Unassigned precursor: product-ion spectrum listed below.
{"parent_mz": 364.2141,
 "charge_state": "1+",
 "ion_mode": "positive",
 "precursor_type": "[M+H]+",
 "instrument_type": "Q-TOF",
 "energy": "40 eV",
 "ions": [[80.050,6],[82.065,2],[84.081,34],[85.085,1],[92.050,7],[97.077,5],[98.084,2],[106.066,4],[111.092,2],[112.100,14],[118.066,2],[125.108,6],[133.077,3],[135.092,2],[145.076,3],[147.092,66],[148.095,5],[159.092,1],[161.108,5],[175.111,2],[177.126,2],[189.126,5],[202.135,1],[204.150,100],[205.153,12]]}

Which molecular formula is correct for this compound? C21H25N5O. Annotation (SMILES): Cc1ccc(-c2noc(C(C)N3CCN(Cc4ccncc4)CC3)n2)cc1.
